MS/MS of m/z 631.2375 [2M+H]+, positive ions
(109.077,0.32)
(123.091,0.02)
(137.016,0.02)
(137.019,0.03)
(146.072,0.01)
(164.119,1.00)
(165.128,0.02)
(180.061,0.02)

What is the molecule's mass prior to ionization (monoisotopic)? 315.1154. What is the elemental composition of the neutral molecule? C15H17N5OS. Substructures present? tertiary amine; thiophene; imidazole. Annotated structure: CC(c1nc(-c2cccs2)no1)N1CCc2c(ncn2C)C1. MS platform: Bruker timsTOF Pro 2. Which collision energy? 60 eV. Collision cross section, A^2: 236.3.
